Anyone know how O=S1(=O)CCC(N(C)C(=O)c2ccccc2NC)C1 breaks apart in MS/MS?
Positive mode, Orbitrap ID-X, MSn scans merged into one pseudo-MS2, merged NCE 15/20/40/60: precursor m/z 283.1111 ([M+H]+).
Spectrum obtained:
30-100% | 77.0385 [C6H5+], 95.0491 [C6H7O+], 134.0599 [C8H8NO+]
5-30% | 51.0229 [C4H3+], 65.0385 [C5H5+], 78.0463 [C6H6+], 79.0541 [C6H7+], 89.0385 [C7H5+], 91.0541 [C7H7+], 106.0650 [C7H8N+], 116.0494 [C8H6N+]
0-5% | 53.0386 [C4H5+], 91.0417 [C6H5N+], 105.0447, 109.0647
